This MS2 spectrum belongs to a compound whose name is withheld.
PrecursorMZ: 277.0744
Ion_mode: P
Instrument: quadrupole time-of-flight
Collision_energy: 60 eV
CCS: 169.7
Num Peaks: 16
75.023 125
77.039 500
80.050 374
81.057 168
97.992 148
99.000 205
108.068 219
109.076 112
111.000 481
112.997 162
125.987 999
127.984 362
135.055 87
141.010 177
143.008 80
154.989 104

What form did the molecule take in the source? [M+H]+
Neutral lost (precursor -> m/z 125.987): C8H11N2O
Deduce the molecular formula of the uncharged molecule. C14H13ClN2O2
What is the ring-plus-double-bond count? 9
Structural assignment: COc1cc(Cl)cc(C(=O)Nc2cncc(C)c2)c1
